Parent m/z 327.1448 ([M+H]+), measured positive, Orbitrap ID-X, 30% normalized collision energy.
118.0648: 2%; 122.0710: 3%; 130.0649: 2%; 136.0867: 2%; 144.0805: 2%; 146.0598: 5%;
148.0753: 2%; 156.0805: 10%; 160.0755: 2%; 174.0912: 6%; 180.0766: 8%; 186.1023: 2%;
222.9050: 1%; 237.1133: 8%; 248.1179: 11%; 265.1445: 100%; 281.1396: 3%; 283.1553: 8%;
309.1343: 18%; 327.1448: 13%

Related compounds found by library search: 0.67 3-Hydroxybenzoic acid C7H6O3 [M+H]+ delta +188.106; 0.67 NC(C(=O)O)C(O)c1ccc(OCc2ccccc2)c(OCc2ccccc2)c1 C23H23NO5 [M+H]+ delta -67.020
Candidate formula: C17H18N4O3
double_bond_equivalents: 11
Propose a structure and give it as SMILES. Cc1cc(C(=O)O)nc(N2CCCC(C(=O)c3ccccn3)C2)n1
